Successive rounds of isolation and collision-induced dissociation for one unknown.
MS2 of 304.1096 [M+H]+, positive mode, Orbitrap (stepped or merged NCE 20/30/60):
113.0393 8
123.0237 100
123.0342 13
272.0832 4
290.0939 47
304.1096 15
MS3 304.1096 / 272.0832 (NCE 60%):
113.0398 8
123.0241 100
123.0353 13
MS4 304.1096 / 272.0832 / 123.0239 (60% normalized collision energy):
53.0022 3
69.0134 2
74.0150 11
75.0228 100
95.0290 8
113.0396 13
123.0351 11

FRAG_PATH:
C15H15FN3O3+, minus CH4O gives C14H11FN3O2+, minus C7H7N3O gives C7H4FO+
- What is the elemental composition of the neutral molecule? C15H14FN3O3
- Canonical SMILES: COC(=O)c1n[nH]c2c1CN(C(=O)c1ccccc1F)CC2
